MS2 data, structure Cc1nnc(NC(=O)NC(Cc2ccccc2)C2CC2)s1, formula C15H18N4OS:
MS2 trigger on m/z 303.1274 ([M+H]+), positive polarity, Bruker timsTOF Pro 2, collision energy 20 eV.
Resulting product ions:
strong (>30%): 116.0280 [C3H6N3S+]
medium (5-30%): 91.0547 [C7H7+] 137.0837 145.1015 [C11H13+] 159.0339 [C4H7N4OS+] 303.1277 [C15H19N4OS+]
weak (<5%): 260.1227
